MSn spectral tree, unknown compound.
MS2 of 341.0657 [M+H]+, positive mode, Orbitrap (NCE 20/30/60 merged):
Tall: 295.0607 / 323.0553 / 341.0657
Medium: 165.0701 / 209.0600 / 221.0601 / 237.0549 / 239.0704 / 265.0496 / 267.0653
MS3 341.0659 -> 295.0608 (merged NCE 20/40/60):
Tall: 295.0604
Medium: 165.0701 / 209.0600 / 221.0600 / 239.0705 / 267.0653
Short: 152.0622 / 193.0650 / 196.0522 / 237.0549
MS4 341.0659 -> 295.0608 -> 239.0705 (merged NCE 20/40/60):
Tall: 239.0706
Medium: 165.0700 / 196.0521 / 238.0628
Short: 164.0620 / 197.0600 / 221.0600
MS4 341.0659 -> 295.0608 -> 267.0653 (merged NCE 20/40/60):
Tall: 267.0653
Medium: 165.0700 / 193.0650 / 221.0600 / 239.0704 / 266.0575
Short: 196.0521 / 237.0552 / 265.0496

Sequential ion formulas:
C18H13O7+ -(CH2O2)-> C17H11O5+ -(C2O2)-> C15H11O3+
C18H13O7+ -(CH2O2)-> C17H11O5+ -(CO)-> C16H11O4+
Formula	C18H12O7
Name	Austocystin I
Smiles	c12cc3oc4cccc(O)c4c(=O)c3c(OC)c1C1(O)C=COC1O2
